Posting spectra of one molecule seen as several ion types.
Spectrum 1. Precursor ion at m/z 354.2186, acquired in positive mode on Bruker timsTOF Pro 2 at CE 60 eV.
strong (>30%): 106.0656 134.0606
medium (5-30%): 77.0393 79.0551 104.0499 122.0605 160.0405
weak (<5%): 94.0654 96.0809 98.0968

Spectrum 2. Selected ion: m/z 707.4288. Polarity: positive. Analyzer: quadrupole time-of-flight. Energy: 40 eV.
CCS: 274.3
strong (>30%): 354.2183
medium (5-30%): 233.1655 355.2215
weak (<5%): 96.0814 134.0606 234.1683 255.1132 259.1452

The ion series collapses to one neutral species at 353.2113 from 354.2186 as [M+H]+, 353.2108 from 707.4288 as [2M+H]+.
Q: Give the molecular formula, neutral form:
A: C21H27N3O2
Q: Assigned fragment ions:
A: from the [M+H]+ precursor, 160.0405 C9H6NO2+; 134.0606 C8H8NO+; 106.0656 C7H8N+; 79.0551 C6H7+; 77.0393 C6H5+
Q: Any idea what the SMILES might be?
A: C1C(C)CCCN1C(=O)c1ccc(NC(=O)c2[nH]c(C)cc2C)c(C)c1
